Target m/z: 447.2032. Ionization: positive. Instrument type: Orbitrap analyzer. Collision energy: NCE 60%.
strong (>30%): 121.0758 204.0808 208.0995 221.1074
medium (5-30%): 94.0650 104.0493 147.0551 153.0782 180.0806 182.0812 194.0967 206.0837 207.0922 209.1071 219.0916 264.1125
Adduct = [M+H]+
Neutral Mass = 446.1954
Candidate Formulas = C25H26N4O4 (+1.2 ppm), C20H35ClF3O3P (-1.2 ppm), C21H35Cl2F3O2 (-1.6 ppm), C23H31FN4S2 (-3.3 ppm); 88 CHNOPSFCl formulas within 5 ppm
Formula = C25H26N4O4
Fragments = 221.1074 C15H13N2+, 209.1071 C14H13N2+, 208.0995 C14H12N2+, 206.0837 C14H10N2+, 204.0808 C15H10N+, 147.0551 C8H7N2O+, 121.0758 C7H9N2+, 104.0493 C7H6N+
Name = 1-[2-(1H-INDOL-3-YL)-2-(PYRIDIN-3-YL)ETHYL]-3-(3,4,5-TRIMETHOXYPHENYL)UREA
Smiles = COc1cc(NC(=O)NCC(c2cccnc2)c2c[nH]c3ccccc23)cc(OC)c1OC
